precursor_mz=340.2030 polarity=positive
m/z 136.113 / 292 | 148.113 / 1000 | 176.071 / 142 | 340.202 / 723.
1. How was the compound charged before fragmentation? [M+H]+
2. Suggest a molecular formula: C20H25N3O2
3. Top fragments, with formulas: 176.071 C10H10NO2+, 148.113 C10H14N+, 136.113 C9H14N+
4. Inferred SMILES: CCN(C)c1ccccc1CNC(=O)c1ccc(CNC(C)=O)cc1
5. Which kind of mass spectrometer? Bruker timsTOF Pro 2
6. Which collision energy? 20 eV
7. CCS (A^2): 190.6
